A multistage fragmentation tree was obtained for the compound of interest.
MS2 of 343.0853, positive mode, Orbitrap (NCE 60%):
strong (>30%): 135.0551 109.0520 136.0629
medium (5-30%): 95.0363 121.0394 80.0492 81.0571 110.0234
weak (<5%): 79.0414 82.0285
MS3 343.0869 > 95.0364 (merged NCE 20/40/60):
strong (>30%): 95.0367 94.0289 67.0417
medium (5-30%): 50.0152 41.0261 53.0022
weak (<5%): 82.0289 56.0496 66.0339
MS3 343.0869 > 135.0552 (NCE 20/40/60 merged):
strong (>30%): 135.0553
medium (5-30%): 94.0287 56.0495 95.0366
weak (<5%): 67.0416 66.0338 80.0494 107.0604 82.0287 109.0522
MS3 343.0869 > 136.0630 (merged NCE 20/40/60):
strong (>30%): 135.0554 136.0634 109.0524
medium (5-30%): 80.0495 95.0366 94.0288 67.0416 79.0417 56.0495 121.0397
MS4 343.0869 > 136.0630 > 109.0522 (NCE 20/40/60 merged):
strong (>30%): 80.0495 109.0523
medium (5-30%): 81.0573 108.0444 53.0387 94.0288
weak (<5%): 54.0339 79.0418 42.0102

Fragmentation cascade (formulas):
C16H15N4O3S+ -(C11H10N3O2S)-> C5H5NO+
C16H15N4O3S+ -(C9H8N2O2S)-> C7H7N2O+
C16H15N4O3S+ -(C9H7N2O2S)-> C7H8N2O+ -(CHN)-> C6H7NO+
1. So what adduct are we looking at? [M+H]+
2. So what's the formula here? C16H14N4O3S
3. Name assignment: 1-phenyl-4-{2H,3H,4H-pyrido[4,3-b][1,4]oxazine-4-sulfonyl}-1H-pyrazole
4. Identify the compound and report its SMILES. O=S(=O)(c1cnn(-c2ccccc2)c1)N1CCOc2ccncc21
